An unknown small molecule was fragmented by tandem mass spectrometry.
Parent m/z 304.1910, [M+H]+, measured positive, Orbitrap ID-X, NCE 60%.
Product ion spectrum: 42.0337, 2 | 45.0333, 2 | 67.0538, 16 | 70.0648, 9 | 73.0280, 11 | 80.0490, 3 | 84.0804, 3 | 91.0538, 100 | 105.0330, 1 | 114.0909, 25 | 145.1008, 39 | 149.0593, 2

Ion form [M+H]+; neutral M computed as 304.1910 - 1.0073 = 303.1837.
Within 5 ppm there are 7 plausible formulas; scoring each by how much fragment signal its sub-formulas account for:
C18H25NO3 +0.9 ppm, 100%
C11H25N7OS -1.3 ppm, 75%
C12H26N5O2P +4.3 ppm, 80%
best_formula=C18H25NO3 ppm_error=+0.9 rdbe=7
Given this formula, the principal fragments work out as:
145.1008 C11H13+, loss of C7H13NO3
114.0909 C6H12NO+, loss of C12H14O2
91.0538 C7H7+, loss of C11H19NO3
73.0280 C3H5O2+, loss of C15H21NO
67.0538 C5H7+, loss of C13H19NO3
Portions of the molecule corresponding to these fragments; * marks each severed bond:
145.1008 *C1(c2ccccc2)CCCC1
114.0909 *CCN1CCOCC1
73.0280 *CCOC(*)=O
67.0538 *C1(*)CCCC1
Record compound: 2-(4-morpholinyl)ethyl 1-phenylcyclopentanecarboxylate [C18H25NO3] O=C(OCCN1CCOCC1)C1(c2ccccc2)CCCC1
